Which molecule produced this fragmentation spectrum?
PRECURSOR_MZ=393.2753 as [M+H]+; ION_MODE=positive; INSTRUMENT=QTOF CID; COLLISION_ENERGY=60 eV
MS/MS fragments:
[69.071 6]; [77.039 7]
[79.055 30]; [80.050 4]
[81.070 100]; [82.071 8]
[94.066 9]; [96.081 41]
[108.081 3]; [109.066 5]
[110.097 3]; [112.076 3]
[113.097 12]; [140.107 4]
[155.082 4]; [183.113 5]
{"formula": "C22H36N2O4", "smiles": "C1(C(OC)C(=O)N2CCOC3(CCN(C(=O)C(C)C4CC4)CC3)C2)CCCC1"}
